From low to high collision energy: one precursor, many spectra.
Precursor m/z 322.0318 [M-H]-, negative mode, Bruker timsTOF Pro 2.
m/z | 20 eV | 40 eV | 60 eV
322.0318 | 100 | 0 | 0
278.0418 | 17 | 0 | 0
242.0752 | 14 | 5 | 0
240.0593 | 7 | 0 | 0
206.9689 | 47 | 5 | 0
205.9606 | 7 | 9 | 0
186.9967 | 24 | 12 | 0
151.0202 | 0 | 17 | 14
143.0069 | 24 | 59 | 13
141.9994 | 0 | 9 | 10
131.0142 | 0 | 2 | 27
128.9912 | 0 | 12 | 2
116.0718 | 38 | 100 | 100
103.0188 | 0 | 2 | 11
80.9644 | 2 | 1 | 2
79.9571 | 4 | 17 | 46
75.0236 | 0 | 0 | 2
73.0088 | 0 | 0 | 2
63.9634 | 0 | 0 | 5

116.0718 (C5H10NO2-) becomes the base peak at high energy, while 322.0318 (C12H14ClFNO4S-) holds that role at low energy.
fragments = 278.0418 C11H14ClFNO2S-; 206.9689 C7H5ClFO2S-; 143.0069 C7H5ClF-; 128.9912 C6H3ClF-; 116.0718 C5H10NO2-; 79.9571 O3S-
formula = C12H15ClFNO4S
smiles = CCCN(CC(=O)O)S(=O)(=O)Cc1ccc(F)c(Cl)c1
